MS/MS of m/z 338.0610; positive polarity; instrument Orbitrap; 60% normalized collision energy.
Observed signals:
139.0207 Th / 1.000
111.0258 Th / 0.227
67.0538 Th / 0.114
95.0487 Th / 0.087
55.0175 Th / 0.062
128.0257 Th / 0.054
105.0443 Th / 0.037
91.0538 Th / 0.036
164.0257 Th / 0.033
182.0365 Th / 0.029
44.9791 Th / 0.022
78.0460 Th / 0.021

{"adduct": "[M+H]+", "candidate_formulas": "C16H16ClNO3S (-0.6 ppm), C11H13F2N3O5S (-2.0 ppm), C12H17FNO5PS (-3.5 ppm); 46 CHNOPSFCl formulas within 5 ppm", "formula": "C16H16ClNO3S", "precursor_ion": "C16H17ClNO3S+", "fragments": "164.0257 C9H7ClN+; 139.0207 C7H7OS+; 128.0257 C6H7ClN+; 111.0258 C6H7S+; 91.0538 C7H7+; 55.0175 C3H3O+", "smiles": "c1cc(Cl)ccc1NC(=O)CCS(=O)(=O)c1ccc(C)cc1", "name": "N-(4-chlorophenyl)-3-[(4-methylphenyl)sulfonyl]propanamide"}
